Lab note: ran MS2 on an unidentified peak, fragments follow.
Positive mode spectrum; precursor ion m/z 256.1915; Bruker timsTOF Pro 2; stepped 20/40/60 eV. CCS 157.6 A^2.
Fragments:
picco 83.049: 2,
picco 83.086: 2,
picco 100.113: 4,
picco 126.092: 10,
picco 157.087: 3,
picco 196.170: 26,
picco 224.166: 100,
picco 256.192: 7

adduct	[M+H]+
neutral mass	255.1834
precursor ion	C14H26NO3+
formula	C14H25NO3
rdbe	3
groups	ester, amide, methoxy, pyrrolidine
smiles	COC(=O)CC(C)(C)CC(=O)N1CC(C)C(C)C1
